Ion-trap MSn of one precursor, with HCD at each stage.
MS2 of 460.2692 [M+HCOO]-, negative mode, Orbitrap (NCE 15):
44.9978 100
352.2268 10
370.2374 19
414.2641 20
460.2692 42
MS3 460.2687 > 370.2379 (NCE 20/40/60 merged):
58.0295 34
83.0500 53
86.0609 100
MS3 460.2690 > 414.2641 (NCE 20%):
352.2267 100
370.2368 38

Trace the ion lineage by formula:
C26H38NO6- -(C3H6O3)-> C23H32NO3-
C26H38NO6- -(CH2O2)-> C25H36NO4-
{"formula": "C25H37NO4", "class": "Fatty Acyls / Eicosanoids", "name": "Bimatoprost", "smiles": "CCNC(=O)CCCC=CCC1C(O)CC(O)C1C=CC(O)CCc1ccccc1"}
